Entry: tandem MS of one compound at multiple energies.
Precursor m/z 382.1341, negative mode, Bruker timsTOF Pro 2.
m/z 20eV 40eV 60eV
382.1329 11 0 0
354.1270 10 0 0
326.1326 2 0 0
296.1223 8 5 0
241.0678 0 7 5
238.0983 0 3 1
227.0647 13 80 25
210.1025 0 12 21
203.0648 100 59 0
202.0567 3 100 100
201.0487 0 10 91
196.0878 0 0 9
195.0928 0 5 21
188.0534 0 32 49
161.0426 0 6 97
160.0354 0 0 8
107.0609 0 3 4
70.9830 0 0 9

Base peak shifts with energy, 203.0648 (C11H11N2S-) first, then 202.0567 (C11H10N2S-) at the top of the ramp.
adduct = [M-H]-
fragments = 203.0648 C11H11N2S-; 202.0567 C11H10N2S-; 201.0487 C11H9N2S-; 188.0534 C11H10NS-
formula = C19H21N5O2S
name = N-[4-(3,4-dimethylphenyl)-1,3-thiazol-2-yl]-1-[(3-methyloxetan-3-yl)methyl]-1H-1,2,3-triazole-4-carboxamide
smiles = Cc1ccc(-c2csc(NC(=O)c3cn(CC4(C)COC4)nn3)n2)cc1C
